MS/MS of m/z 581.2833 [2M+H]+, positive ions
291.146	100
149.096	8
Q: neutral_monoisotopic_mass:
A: 290.1379
Q: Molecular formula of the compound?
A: C14H18N4O3
Q: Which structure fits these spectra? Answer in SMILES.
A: C(NC(=O)C(C)(C)c1ccc(OC)cc1)c1n[nH]c(=O)[nH]1
Q: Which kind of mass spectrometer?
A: Bruker timsTOF Pro 2
Q: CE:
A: 20 eV
Q: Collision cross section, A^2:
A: 231.9
